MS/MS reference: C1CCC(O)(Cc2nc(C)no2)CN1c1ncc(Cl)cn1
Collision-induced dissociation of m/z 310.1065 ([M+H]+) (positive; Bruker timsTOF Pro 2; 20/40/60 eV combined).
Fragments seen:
[77.039] 43, [112.991] 81 C4H2ClN2+, [130.017] 106 C4H5ClN3+, [142.018] 205 C5H5ClN3+, [168.033] 91 C7H7ClN3+, [180.033] 63 C8H7ClN3+, [182.049] 75 C8H9ClN3+, [192.033] 73 C9H7ClN3+, [193.041] 37, [194.049] 31 C9H9ClN3+, [195.050] 46, [196.064] 40 C9H11ClN3+, [206.049] 65 C10H9ClN3+, [208.064] 1000 C10H11ClN3+, [223.075] 342, [234.044] 91, [251.070] 53, [264.102] 63 C12H15ClN5+, [292.097] 691 C13H15ClN5O+, [310.107] 180 C13H17ClN5O2+
CCS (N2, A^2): 165.7
